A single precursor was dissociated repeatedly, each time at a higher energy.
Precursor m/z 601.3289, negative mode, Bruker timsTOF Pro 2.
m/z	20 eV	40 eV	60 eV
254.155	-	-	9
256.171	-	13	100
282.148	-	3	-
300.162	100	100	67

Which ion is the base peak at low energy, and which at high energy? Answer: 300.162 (C18H22NO3-) and 256.171 (C17H22NO-), respectively.
Q: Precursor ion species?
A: [2M-H]-
Q: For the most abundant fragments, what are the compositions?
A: 300.162 C18H22NO3-; 256.171 C17H22NO-
Q: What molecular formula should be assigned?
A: C18H23NO3
Q: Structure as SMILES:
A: O=C(O)C1CCCC(C(=O)NCc2ccc(C3CC3)cc2)C1
